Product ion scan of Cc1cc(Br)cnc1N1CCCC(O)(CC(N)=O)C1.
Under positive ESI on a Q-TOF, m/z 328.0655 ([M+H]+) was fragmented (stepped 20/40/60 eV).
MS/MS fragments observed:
strong (>30%): 265.0338 310.0554 328.0662 198.9870
medium (5-30%): 169.9603 186.9868 267.0373 293.0290
Ion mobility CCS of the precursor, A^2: 164.2
